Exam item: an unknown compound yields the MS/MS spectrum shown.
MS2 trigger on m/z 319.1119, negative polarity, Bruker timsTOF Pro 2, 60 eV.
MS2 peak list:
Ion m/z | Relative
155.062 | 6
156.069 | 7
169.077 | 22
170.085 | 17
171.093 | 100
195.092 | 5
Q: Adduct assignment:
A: [M-H]-
Q: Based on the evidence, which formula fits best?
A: C16H20N2O3S
Q: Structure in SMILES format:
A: CCS(=O)CCNc1c(C(=O)O)cnc2c(C)c(C)ccc12
